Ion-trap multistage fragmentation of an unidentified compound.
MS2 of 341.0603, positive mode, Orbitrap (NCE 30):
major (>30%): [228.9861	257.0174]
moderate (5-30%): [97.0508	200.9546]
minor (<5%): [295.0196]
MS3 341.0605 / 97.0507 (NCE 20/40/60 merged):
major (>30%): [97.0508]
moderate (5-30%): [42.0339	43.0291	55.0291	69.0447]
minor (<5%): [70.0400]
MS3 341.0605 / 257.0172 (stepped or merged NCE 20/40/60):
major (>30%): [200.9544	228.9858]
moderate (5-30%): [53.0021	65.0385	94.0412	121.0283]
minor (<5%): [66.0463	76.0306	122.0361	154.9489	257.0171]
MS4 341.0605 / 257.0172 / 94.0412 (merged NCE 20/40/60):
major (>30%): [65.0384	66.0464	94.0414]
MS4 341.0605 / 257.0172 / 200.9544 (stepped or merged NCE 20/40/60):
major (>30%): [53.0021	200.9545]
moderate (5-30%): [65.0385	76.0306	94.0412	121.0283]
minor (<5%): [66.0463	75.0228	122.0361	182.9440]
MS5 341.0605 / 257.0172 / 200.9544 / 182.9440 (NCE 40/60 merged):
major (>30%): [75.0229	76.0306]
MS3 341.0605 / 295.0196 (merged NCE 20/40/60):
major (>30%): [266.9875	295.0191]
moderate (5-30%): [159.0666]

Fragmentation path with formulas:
C13H18BrN4O2+, minus C10H13BrO2 gives C3H5N4+
C13H18BrN4O2+, minus C2H4N4 gives C11H14BrO2+, minus C4H8 gives C7H6BrO2+, minus H2O gives C7H4BrO+
C13H18BrN4O2+, minus C2H6O gives C11H12BrN4O+
Which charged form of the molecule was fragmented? [M+H]+. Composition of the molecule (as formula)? C13H17BrN4O2. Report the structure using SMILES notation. n1cn[nH]c1NCc1cc(Br)c(OCC)c(OCC)c1.
